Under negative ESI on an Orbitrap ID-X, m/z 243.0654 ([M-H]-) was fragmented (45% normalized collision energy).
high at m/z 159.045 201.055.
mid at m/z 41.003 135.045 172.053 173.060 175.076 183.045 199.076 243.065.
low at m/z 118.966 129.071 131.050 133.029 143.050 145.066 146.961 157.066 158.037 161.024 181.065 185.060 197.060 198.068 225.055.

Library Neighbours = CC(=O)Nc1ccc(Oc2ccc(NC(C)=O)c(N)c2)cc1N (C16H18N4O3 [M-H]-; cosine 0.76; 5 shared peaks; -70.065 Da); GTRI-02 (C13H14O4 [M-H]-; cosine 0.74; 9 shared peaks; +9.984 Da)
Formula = C14H12O4
Neutral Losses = H2O (water) to 225.055
Class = Phenylpropanoids and polyketides / Stilbenes
Np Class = Shikimates and Phenylpropanoids; Stilbenoids; Monomeric stilbenes
Name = piceatannol
Smiles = c1(O)cc(O)cc(C=Cc2ccc(O)c(O)c2)c1
